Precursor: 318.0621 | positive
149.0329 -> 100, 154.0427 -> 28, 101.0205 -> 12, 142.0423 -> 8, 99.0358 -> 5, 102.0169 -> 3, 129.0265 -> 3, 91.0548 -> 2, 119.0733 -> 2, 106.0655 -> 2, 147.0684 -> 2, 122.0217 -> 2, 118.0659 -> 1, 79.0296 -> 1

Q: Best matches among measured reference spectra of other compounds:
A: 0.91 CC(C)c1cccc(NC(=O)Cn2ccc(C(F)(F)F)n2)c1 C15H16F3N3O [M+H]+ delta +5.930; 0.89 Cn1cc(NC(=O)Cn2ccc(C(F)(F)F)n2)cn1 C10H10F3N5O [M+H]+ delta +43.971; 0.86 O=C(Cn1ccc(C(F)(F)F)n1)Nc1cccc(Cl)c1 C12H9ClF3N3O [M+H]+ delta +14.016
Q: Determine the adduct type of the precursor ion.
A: [M+H]+
Q: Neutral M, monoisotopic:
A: 317.0543
Q: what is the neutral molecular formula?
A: C13H11ClF3N3O
Q: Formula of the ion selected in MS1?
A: C13H12ClF3N3O+
Q: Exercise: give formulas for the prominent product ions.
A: 149.0329 C5H4F3N2+, 142.0423 C7H9ClN+, 99.0358 C4H4FN2+
Q: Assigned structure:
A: Cc1ccc(NC(=O)Cn2ccc(C(F)(F)F)n2)c(Cl)c1
Q: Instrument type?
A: Bruker timsTOF Pro 2
Q: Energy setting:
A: 40 eV
Q: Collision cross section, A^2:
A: 166.7
